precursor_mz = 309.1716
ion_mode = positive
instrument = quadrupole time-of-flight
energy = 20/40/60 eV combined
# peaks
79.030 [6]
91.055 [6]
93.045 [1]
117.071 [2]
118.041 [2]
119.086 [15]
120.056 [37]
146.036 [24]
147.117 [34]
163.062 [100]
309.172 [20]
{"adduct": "[M+H]+", "candidate_formulas": "C18H20N4O (+2.0 ppm), C16H25N2O2P (-3.4 ppm), C14H28O5S (-4.6 ppm), C17H24O5 (+6.3 ppm); 25 CHNOPSFCl formulas within 10 ppm", "formula": "C18H20N4O", "precursor_ion": "C18H21N4O+", "diagnostic_ions": "91.055 = benzyl/tropylium", "smiles": "c1cc(CC)ccc1C(C)(C)NC(=O)c1cn2cccnc2n1", "name": "N-[2-(4-ethylphenyl)propan-2-yl]imidazo[1,2-a]pyrimidine-2-carboxamide"}
